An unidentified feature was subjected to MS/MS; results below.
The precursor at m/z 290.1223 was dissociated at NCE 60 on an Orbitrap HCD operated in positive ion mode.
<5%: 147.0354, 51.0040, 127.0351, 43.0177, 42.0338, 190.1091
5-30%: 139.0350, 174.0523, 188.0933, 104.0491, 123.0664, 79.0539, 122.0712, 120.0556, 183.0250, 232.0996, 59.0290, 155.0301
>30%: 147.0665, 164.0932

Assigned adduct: [M+H]+. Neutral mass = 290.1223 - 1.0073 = 289.1150 Da.
Of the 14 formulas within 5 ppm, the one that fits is C11H14F3N5O (-0.1 ppm, RDBE 6).
Fragment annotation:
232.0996 C11H11FN5+, loss of F2H4O
188.0933 C9H10N5+, loss of C2H5F3O
164.0932 C7H10N5+, loss of C4H5F3O
147.0665 C7H7N4+, loss of C4H8F3NO
51.0040 CHF2+, loss of C10H14FN5O
The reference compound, c1nn(C)c2nc(C)nc(NC(CO)CC(F)(F)F)c12, has the formula C11H14F3N5O.
